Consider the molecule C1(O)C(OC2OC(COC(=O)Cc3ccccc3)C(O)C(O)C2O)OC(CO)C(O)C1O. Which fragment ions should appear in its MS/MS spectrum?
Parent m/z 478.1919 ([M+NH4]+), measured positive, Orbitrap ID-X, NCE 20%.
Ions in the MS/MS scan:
strong (>30%): 281.103 [C14H17O6+] 137.060 [C8H9O2+] 145.050 [C6H9O4+]
medium (5-30%): 263.092 [C14H15O5+] 127.039 [C6H7O3+] 91.054 [C7H7+] 85.028 [C4H5O2+]
weak (<5%): 245.081 [C14H13O4+] 97.028 [C5H5O2+] 209.082 [C11H13O4+] 109.028 [C6H5O2+]
